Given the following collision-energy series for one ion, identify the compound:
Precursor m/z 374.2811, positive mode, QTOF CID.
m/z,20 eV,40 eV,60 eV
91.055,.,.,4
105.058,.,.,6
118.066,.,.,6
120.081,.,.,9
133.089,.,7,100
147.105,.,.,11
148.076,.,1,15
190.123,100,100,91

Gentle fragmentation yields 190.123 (C12H16NO+) as the main ion, while stronger fragmentation makes 133.089 (C9H11N+) the main ion.
1. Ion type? [M+H]+
2. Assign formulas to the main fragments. 190.123 C12H16NO+, 148.076 C9H10NO+, 147.105 C10H13N+, 133.089 C9H11N+
3. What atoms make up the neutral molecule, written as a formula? C22H35N3O2
4. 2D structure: C1CN(CC2CCOCC2)CCN1C(=O)c1ccc(N(CC)CCC)cc1
